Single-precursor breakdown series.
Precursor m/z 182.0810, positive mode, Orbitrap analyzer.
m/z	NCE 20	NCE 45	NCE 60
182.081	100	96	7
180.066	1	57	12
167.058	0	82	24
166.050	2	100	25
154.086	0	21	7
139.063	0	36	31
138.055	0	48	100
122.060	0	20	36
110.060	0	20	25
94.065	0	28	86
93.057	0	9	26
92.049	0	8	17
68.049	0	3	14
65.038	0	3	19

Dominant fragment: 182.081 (C9H12NO3+) at low energy, 138.055 (C7H8NO2+) at high energy.
- Identify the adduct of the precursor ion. [M+H]+
- For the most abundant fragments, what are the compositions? 167.058 C8H9NO3+, 166.050 C8H8NO3+, 154.086 C8H12NO2+, 139.063 C7H9NO2+, 138.055 C7H8NO2+, 122.060 C7H8NO+, 110.060 C6H8NO+, 94.065 C6H8N+
- What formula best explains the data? C9H11NO3
- Connectivity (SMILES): CCc1cc(C(=O)O)cn(C)c1=O
- What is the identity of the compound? 5-ethyl-1-methyl-6-oxo-1,6-dihydropyridine-3-carboxylic acid
